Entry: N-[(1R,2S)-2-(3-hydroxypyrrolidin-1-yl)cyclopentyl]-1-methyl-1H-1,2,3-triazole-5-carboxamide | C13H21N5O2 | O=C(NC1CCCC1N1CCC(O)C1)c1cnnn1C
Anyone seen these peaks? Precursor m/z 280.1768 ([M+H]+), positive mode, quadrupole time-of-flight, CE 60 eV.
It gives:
65.0388 63
67.0543 281
69.0454 229
70.0658 176
77.0382 115
82.0288 999
84.0806 125
88.0747 59
95.0601 95
96.0678 138
96.0801 179
108.0812 203
113.0850 103
119.0617 77
134.0972 85
136.1123 168
